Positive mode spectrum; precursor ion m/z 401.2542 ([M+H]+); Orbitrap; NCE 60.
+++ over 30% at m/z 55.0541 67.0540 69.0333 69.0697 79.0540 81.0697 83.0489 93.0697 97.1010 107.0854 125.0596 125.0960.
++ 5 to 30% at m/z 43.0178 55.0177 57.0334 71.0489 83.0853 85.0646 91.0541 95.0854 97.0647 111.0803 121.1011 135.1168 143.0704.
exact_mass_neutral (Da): 400.2461
Deduce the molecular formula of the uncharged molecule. C21H36O7
What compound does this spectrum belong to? Bonactin
What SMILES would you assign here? CCC(O)CC1CCC(C(C)C(=O)OC(C)CC2CCC(C(C)C(=O)O)O2)O1
Name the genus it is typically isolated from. Streptomyces
